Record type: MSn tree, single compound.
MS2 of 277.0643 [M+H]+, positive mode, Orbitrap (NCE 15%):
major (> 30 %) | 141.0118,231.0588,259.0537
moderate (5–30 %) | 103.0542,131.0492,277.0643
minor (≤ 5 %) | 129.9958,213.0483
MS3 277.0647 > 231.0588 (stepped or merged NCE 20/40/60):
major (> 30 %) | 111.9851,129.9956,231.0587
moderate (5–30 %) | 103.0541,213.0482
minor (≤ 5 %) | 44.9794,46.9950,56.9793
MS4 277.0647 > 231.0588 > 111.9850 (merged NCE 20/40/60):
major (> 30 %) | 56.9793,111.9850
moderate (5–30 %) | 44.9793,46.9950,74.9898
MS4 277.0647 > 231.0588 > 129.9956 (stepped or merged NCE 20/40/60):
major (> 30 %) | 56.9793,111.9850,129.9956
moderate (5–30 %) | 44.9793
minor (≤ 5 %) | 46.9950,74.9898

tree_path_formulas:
C13H13N2O3S+ -(CH2O2)-> C12H11N2OS+ -(C8H9N)-> C4H2NOS+
What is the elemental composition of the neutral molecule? C13H12N2O3S
SMILES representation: O=C(O)C(CNC(=O)c1cscn1)c1ccccc1
